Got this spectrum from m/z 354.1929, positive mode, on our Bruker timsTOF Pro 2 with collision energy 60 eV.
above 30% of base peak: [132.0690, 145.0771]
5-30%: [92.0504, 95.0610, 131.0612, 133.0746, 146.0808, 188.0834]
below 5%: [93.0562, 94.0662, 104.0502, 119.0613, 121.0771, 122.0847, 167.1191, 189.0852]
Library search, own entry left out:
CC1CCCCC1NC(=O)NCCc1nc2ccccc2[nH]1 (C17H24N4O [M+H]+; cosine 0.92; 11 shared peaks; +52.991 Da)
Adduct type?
[M+H]+
Molecular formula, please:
C19H23N5O2
Which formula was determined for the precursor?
C19H24N5O2+
Key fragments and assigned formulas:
188.0834 C10H10N3O+; 145.0771 C9H9N2+; 132.0690 C8H8N2+; 131.0612 C8H7N2+; 92.0504 C6H6N+
Structure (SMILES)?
Cn1nccc1C1OCCCC1C(=O)NCCc1nc2ccccc2[nH]1
Proposed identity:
(2R,3R)-N-[2-(1H-1,3-benzodiazol-2-yl)ethyl]-2-(1-methyl-1H-pyrazol-5-yl)oxane-3-carboxamide
